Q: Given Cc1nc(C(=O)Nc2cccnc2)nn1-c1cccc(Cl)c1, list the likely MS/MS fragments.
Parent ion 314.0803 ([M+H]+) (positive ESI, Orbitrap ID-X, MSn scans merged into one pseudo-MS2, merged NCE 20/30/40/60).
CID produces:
strong (>30%): 314.080 [C15H13ClN5O+] 194.048 [C9H9ClN3+] 121.039 [C6H5N2O+]
medium (5-30%): 139.006 129.010 125.015 [C7H6Cl+] 98.999 90.034 84.056 [C3H6N3+] 75.023 [C6H3+]
weak (<5%): 167.037 152.026 126.010 118.052 96.044 93.045 [C5H5N2+] 89.038 79.042 [C5H5N+] 78.034 [C5H4N+] 66.034
